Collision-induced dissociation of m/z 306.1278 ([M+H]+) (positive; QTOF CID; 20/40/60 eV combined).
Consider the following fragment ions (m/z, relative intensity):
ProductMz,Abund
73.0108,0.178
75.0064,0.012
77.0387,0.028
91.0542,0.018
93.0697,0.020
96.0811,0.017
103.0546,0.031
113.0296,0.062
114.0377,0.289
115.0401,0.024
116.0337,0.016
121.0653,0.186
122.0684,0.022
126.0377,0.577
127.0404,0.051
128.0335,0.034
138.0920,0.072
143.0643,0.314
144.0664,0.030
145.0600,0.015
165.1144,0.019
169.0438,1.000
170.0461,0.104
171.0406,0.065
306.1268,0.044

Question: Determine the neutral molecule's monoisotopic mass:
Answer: 305.1198
Question: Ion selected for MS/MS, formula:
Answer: C15H20N3O2S+
Question: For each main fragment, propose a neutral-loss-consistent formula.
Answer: 169.0438 C7H9N2OS+; 143.0643 C6H11N2S+; 138.0920 C8H12NO+; 126.0377 C6H8NS+; 121.0653 C8H9O+; 114.0377 C5H8NS+; 113.0296 C5H7NS+; 103.0546 C8H7+
Question: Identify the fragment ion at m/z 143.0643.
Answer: C6H11N2S+
Question: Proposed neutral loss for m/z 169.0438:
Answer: C8H11NO
Question: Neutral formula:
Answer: C15H19N3O2S
Question: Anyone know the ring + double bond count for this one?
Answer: 8
Question: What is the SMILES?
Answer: Cc1cnc(CCNC(=O)NCCc2ccc(O)cc2)s1
Question: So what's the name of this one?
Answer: 1-[2-(4-hydroxyphenyl)ethyl]-3-[2-(5-methyl-1,3-thiazol-2-yl)ethyl]urea
